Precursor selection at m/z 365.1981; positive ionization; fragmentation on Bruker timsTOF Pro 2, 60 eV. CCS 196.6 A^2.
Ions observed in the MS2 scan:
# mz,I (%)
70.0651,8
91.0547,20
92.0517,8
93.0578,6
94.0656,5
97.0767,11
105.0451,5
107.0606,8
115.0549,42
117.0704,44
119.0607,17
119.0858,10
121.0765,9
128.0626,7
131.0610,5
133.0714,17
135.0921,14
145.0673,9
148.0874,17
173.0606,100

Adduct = [M+H]+
Fragments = 173.0606 C11H9O2+, 117.0704 C9H9+, 115.0549 C9H7+
Formula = C21H24N4O2
Smiles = Cc1c(C(=O)Nc2ccc(N3CCN(C)CC3)cn2)oc2c(C)cccc12
